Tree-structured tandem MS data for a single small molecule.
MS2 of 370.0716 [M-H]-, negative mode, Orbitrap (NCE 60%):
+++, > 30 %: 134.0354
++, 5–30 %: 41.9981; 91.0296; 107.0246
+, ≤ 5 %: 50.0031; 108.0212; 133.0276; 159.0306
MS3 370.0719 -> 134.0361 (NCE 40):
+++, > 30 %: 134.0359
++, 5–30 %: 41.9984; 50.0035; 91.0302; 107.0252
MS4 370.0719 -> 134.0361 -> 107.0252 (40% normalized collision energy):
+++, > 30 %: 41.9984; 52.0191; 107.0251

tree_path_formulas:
C17H13ClN5O3- -(C11H9ClN2O2)-> C6H4N3O- -(CHN)-> C5H3N2O-
- Formula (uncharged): C17H14ClN5O3
- Annotated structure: c1(N2CCC(NC(=O)c3ccc4[nH]c(=O)[nH]c4n3)C2=O)cccc(Cl)c1
